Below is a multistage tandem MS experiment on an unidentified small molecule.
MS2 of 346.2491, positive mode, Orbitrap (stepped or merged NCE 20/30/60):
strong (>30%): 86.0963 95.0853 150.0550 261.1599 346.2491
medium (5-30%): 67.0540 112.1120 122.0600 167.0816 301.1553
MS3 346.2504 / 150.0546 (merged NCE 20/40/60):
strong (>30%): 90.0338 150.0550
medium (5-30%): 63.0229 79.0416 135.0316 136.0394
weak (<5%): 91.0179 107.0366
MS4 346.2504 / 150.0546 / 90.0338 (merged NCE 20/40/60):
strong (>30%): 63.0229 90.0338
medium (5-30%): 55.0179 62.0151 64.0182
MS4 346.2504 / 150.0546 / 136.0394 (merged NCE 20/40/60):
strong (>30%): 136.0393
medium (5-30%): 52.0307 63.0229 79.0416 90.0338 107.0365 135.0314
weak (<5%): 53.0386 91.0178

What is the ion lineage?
C20H32N3O2+, minus C12H24N2 gives C8H8NO2+, minus C2H4O2 gives C6H4N+
C20H32N3O2+, minus C12H24N2 gives C8H8NO2+, minus CH2 gives C7H6NO2+
By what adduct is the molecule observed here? [M+H]+
Neutral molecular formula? C20H31N3O2
Candidate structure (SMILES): COc1ccc(CC(=O)NCC2(N3CCCCC3)CCCCC2)nc1
